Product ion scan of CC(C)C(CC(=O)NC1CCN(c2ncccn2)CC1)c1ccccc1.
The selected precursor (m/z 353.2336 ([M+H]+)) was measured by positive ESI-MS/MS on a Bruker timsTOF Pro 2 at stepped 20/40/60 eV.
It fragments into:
ProductMz	Abund %	assignment
91.055	52	C7H7+
105.071	5	C8H9+
108.057	31	C5H6N3+
133.102	19	C10H13+
134.072	19	C7H8N3+
162.103	64	C9H12N3+
179.130	24	C9H15N4+
353.234	100	C21H29N4O+
CCS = 180.4
